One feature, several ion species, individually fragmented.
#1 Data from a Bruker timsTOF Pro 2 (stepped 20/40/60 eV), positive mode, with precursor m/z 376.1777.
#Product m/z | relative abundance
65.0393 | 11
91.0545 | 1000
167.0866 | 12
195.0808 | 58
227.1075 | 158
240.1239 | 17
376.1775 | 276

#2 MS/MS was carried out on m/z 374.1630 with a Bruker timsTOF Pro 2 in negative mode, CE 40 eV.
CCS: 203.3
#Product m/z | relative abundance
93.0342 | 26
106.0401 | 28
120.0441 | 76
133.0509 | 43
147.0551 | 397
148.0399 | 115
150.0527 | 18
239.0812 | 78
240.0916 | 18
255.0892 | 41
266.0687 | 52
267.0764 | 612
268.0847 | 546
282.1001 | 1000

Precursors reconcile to 375.1704 from 376.1777 as [M+H]+; 375.1703 from 374.1630 as [M-H]-.
Candidate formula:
C21H21N5O2
Which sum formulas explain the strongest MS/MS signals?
from the [M-H]- precursor, 282.1001 C14H12N5O2-; 268.0847 C13H10N5O2-; 267.0764 C13H9N5O2-; 148.0399 C8H6NO2-; 120.0441 C7H6NO-
Which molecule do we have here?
N-{[4-(benzyloxy)-3-methoxyphenyl]methyl}-5-methyl-[1,2,4]triazolo[1,5-a]pyrimidin-7-amine
Proposed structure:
C(Nc1cc(C)nc2ncnn12)c1ccc(OCc2ccccc2)c(OC)c1
